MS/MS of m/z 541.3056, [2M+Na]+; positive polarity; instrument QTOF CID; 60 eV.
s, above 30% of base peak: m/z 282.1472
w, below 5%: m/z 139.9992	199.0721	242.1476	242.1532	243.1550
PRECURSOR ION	C32H42N2NaO4+
FORMULA	C16H21NO2
SMILES	C(O)C1CCCN1C(=O)c1ccc2c(c1)CCCC2
